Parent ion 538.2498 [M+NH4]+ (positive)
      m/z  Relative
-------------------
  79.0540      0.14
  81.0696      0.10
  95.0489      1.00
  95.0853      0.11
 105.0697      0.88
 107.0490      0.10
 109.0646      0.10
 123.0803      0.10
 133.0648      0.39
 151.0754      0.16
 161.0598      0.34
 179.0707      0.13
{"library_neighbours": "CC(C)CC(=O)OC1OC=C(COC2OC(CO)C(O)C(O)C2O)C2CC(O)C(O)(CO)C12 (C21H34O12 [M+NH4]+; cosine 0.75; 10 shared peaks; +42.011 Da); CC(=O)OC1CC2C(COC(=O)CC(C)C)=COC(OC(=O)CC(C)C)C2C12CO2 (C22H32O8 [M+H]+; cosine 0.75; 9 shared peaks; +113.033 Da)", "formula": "C23H36O13", "fragments": "133.0648 C9H9O+, 105.0697 C8H9+, 95.0489 C6H7O+", "np_class": "Terpenoids / Monoterpenoids", "smiles": "CC(=O)OCC1(O)C(O)CC2C(COC3OC(CO)C(O)C(O)C3O)=COC(OC(=O)CC(C)C)C21", "instrument": "Orbitrap ID-X", "collision_energy": "NCE 60"}
